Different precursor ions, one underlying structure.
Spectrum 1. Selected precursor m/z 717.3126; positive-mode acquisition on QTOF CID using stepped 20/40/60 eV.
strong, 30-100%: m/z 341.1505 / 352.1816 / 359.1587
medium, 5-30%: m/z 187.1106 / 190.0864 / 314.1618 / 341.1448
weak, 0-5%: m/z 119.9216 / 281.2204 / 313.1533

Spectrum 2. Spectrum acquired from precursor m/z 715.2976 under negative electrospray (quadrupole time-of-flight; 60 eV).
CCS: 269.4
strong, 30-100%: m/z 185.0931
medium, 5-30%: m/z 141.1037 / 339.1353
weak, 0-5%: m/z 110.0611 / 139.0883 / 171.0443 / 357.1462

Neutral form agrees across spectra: 358.1527 from 717.3126 as [2M+H]+, 358.1524 from 715.2976 as [2M-H]-.
1. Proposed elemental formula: C19H22N2O5
2. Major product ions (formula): from the [2M-H]- precursor, 339.1353 C19H19N2O4-; 185.0931 C8H13N2O3-; 141.1037 C7H13N2O-; 139.0883 C7H11N2O-
3. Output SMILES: N(C)C(=O)C1CCC(C(=O)O)N(C(=O)Cc2coc3cc(C)ccc23)C1
